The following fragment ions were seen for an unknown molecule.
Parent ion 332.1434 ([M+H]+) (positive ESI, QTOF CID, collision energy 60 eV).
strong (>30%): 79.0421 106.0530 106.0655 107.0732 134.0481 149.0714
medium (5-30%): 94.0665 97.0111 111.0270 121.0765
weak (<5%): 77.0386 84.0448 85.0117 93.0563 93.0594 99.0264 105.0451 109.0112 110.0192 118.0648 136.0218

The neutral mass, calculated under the [M+H]+ assumption, is 332.1434 - 1.0073 = 331.1361 Da.
53 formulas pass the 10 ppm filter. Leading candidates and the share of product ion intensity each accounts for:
C10H21N9S2 0.0 ppm, 100%
C17H21N3O2S +2.0 ppm, 100%
C12H22ClN7S +4.6 ppm, 100%
Fragment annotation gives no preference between C17H21N3O2S and C10H21N9S2; C17H21N3O2S is the formula (+2.0 ppm, RDBE 9).
Diagnostic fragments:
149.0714 C8H9N2O+, loss of C9H13NOS
134.0481 C7H6N2O+, loss of C10H16NOS
121.0765 C7H9N2+, loss of C10H13NO2S
107.0732 C7H9N+, loss of C10H13N2O2S
106.0655 C7H8N+, loss of C10H14N2O2S
106.0530 C6H6N2+, loss of C11H16NO2S
97.0111 C5H5S+, loss of C12H17N3O2
94.0665 C6H8N+, loss of C11H14N2O2S
79.0421 C5H5N+, loss of C12H17N2O2S
Observed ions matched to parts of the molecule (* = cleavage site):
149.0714 *C(=O)NC(C)c1ccncc1
134.0481 *C(=O)NC(*)c1ccncc1
121.0765 *NC(C)c1ccncc1
107.0732 *C(C)c1ccncc1
Compound: C1C(c2ccsc2)OC(C)CN1C(=O)NC(C)c1ccncc1; Formula: C17H21N3O2S
